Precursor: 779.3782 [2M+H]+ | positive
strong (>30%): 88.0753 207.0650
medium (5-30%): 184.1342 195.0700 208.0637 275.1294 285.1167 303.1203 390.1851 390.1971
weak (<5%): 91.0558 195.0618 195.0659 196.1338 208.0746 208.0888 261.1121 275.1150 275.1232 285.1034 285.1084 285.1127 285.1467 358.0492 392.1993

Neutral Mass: 389.1838
Formula: C21H27NO6
Precursor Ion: C42H55N2O12+
Groups: lactone, amide, phenol, methoxy, benzene ring, morpholine
Smiles: COc1c(C)c2c(c(O)c1CC=C(C)CCC(=O)N1CCOCC1)C(=O)OC2
Instrument: Bruker timsTOF Pro 2
Collision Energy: 60 eV
Ccs: 261.4
